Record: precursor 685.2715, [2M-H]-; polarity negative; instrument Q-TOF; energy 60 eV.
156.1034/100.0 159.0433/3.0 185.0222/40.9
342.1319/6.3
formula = C17H20F3NO3
fragments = 342.1319 C17H19F3NO3-; 185.0222 C9H4F3O-; 156.1034 C8H14NO2-
groups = carboxylic acid, amide, benzene ring, trifluoromethyl
smiles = O=C(O)CC1CCCN(C(=O)Cc2ccc(C(F)(F)F)cc2)CC1
name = 2-(1-{2-[4-(trifluoromethyl)phenyl]acetyl}azepan-4-yl)acetic acid
